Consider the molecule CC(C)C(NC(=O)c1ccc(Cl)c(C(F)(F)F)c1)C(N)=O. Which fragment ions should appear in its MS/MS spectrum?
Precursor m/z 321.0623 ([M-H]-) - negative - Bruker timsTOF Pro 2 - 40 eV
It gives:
178.9886;1.00 [C7H3ClF3-]
98.0109;0.41
141.0676;0.19 [C6H9N2O2-]
232.9872;0.17 [C9H3ClF3NO-]
202.0158;0.12
216.9902;0.08
242.0286;0.08
278.0039;0.08
199.0217;0.06
216.9846;0.05
259.9997;0.05
218.0047;0.04
CCS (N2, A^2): 187.6
